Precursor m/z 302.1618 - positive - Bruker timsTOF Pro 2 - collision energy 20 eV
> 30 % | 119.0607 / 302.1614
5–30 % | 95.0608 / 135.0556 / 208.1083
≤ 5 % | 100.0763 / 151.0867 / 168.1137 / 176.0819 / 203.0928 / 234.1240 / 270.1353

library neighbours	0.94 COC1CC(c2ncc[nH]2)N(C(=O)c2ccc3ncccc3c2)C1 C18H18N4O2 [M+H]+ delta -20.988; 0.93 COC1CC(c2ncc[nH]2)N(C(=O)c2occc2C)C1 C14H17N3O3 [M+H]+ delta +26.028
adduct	[M+H]+
formula	C15H19N5O2
precursor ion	C15H20N5O2+
groups	amide; methoxy; pyrrolidine; imidazole; pyrimidine
smiles	COC1CC(c2ncc[nH]2)N(C(=O)c2cnc(C)nc2C)C1
